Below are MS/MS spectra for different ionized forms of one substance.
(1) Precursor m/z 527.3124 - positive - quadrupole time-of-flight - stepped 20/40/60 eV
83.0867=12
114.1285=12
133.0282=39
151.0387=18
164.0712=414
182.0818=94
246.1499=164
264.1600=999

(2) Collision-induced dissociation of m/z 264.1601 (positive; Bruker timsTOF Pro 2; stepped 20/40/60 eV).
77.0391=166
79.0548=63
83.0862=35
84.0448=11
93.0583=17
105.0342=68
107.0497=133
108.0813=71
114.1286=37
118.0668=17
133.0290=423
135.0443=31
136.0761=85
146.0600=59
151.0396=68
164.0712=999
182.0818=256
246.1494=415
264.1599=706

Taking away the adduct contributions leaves 263.1526 from 527.3124 as [2M+H]+; 263.1528 from 264.1601 as [M+H]+.
Write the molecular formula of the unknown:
C15H21NO3
MS2 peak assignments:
from the [2M+H]+ precursor, 264.1600 C15H22NO3+, 246.1499 C15H20NO2+, 182.0818 C9H12NO3+, 164.0712 C9H10NO2+, 133.0282 C8H5O2+
Can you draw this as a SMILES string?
c1(O)ccc(C(=O)N(C)C2CCCCC2)cc1CO
